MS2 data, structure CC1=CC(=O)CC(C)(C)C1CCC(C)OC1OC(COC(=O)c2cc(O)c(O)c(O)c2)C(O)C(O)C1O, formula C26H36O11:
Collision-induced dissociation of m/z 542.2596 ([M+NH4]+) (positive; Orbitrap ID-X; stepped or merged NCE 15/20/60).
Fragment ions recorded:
69.0333 (27, C4H5O+), 81.0333 (31, C5H5O+), 81.0697 (31, C6H9+), 95.0854 (57, C7H11+), 107.0853 (38, C8H11+), 109.0283 (28, C6H5O2+), 109.1011 (196, C8H13+), 119.0855 (35, C9H11+), 127.0389 (31, C6H7O3+), 133.1013 (33, C10H13+), 135.1170 (117, C10H15+), 137.0961 (27, C9H13O+), 153.0184 (432, C7H5O4+), 171.0290 (84, C7H7O5+), 175.1486 (38, C13H19+), 193.1589 (94, C13H21O+), 211.1697 (999, C13H23O2+), 297.0612 (37, C13H13O8+), 315.0715 (271, C13H15O9+), 525.2328 (29, C26H37O11+)
